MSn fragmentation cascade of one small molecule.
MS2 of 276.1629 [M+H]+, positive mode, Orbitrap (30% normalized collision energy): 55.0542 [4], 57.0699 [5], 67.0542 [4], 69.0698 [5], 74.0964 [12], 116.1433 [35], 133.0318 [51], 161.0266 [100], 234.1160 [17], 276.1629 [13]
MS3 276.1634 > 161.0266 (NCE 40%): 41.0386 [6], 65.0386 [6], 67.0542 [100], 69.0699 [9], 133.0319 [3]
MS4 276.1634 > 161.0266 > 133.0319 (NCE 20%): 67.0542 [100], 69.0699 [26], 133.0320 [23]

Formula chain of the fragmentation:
C13H26NO3S+ -(C7H17N)-> C6H9O3S+ -(CO)-> C5H9O2S+
- Candidate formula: C13H25NO3S
- Which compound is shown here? N-(2-methylpropyl)-1,1-dioxo-N-(propan-2-yl)-1lambda6-thiane-4-carboxamide
- Tentative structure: CC(C)CN(C(=O)C1CCS(=O)(=O)CC1)C(C)C
